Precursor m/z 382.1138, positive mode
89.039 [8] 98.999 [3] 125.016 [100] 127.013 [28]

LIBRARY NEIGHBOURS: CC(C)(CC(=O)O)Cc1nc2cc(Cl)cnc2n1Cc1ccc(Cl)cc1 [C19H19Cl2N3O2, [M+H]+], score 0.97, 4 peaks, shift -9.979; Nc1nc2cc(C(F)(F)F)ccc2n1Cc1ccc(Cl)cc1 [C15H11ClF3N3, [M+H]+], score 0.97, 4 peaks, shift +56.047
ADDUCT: [M+H]+
FORMULA: C18H18ClF2N3O2
PRECURSOR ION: C18H19ClF2N3O2+
FRAGMENTS: 89.039 C7H5+
SMILES: CN(CC(=O)NCC(=O)Nc1ccc(F)c(F)c1)Cc1cccc(Cl)c1
INSTRUMENT: Bruker timsTOF Pro 2
COLLISION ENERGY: 60 eV
CCS: 194.3
